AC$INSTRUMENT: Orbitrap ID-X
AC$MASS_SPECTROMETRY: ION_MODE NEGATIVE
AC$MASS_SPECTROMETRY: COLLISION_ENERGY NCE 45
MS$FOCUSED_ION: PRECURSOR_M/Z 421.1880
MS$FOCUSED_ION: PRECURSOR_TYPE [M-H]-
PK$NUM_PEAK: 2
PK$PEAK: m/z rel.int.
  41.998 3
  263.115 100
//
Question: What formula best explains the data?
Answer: C23H26N4O4
Question: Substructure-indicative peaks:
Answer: 41.998 = cyanate
Question: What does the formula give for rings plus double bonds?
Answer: 13
Question: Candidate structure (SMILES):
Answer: COc1ccc2ccccc2c1C1NC(=O)NC2=C1C(=O)N(CCN1CCOCC1)C2
